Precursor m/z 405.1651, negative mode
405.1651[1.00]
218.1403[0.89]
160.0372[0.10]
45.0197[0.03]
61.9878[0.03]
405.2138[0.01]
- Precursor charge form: [M-H]-
- MONOISOTOPIC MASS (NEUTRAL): 406.1729
- Candidate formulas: C19H21F3N6O (-1.3 ppm), C15H33Cl2FN4OS (-3.1 ppm), C23H28ClFO3 (+3.1 ppm), C21H30ClF3S (+3.7 ppm), C19H32FO4PS (-4.7 ppm); 65 CHNOPSFCl formulas within 5 ppm
- What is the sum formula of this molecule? C19H21F3N6O
- Interpreted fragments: 218.1403 C11H16N5-, 160.0372 C7H5F3N-
- What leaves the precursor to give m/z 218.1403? C8H4F3NO
- Which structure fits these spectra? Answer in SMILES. CC1CN=C2C=C(N3CCN(C(=O)Nc4ccc(C(F)(F)F)cc4)CC3)N=CN21
- Which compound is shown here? 4-{3-METHYL-2H,3H-IMIDAZO[1,2-C]PYRIMIDIN-7-YL}-N-[4-(TRIFLUOROMETHYL)PHENYL]PIPERAZINE-1-CARBOXAMIDE
- Which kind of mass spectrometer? Orbitrap ID-X
- Collision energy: 20% (normalized)
